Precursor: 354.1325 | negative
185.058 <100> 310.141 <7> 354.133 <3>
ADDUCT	[M-H]-
FORMULA	C18H20F3NO3
SMILES	CC1CC(C(=O)O)CN(C(=O)C2(c3cccc(C(F)(F)F)c3)CC2)C1
INSTRUMENT	Bruker timsTOF Pro 2
COLLISION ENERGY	40 eV
CCS	183.0
